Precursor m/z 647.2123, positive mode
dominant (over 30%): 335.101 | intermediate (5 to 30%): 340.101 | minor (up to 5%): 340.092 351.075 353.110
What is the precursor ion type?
[2M+Na]+
Based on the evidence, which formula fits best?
C17H16N2O4
MS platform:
Bruker timsTOF Pro 2
CE:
20 eV
Collision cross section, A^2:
256.1
